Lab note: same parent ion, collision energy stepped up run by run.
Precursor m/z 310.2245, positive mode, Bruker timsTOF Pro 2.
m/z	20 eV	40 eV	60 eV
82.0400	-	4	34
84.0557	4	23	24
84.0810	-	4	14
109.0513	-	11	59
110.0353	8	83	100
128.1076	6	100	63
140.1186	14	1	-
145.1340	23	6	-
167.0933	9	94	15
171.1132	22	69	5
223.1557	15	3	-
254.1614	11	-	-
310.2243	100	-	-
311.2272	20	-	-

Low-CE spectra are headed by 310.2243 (C15H28N5O2+); high-CE spectra are headed by 110.0353 (C4H4N3O+).
ADDUCT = [M+H]+
FRAGMENTS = 254.1614 C11H20N5O2+, 223.1557 C11H19N4O+, 171.1132 C8H15N2O2+, 167.0933 C7H11N4O+, 145.1340 C7H17N2O+, 140.1186 C7H14N3+, 128.1076 C7H14NO+, 110.0353 C4H4N3O+
FORMULA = C15H27N5O2
SMILES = CC(CN1CCOCC1)NC(=O)Nc1ccnn1C(C)(C)C
NAME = 3-(1-tert-butyl-1H-pyrazol-5-yl)-1-[1-(morpholin-4-yl)propan-2-yl]urea
